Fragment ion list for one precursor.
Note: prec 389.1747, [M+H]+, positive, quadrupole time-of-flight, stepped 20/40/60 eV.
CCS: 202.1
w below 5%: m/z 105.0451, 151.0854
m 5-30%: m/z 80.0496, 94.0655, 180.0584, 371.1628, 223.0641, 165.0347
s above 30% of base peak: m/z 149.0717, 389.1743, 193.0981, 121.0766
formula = C20H25ClN4O2
smiles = CC1Cc2c(nn(C)c2C(=O)N2CCC(c3ccc(Cl)cn3)CC2)C(C)O1
